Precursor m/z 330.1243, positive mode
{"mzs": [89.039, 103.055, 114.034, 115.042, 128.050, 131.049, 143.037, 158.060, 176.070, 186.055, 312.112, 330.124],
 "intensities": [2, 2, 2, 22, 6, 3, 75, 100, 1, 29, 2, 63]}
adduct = [M+H]+
formula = C20H15N3O2
fragments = 186.055 C11H8NO2+, 158.060 C10H8NO+, 143.037 C9H5NO+, 128.050 C9H6N+, 115.042 C8H5N+
groups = amide; methoxy; benzene ring; pyridine
smiles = COc1nc(C(=O)Nc2ccc3ccccc3n2)cc2ccccc12
instrument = Bruker timsTOF Pro 2
collision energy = stepped 20/40/60 eV
ccs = 175.8
